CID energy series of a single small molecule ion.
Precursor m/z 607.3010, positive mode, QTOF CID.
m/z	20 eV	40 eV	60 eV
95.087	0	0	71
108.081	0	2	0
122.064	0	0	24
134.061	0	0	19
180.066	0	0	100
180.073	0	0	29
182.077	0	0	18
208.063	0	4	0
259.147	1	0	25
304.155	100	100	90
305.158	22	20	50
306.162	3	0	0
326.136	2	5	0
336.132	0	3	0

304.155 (C17H22NO4+) is most intense at low collision energy but is overtaken by 180.066 (C9H10NO3+) at high collision energy.
1. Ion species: [2M+H]+
2. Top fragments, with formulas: 304.155 C17H22NO4+, 180.066 C9H10NO3+, 134.061 C8H8NO+, 95.087 C7H11+
3. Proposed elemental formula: C17H21NO4
4. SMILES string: Cc1cc(OCC(=O)O)ccc1NC(=O)C1CCC=CCC1
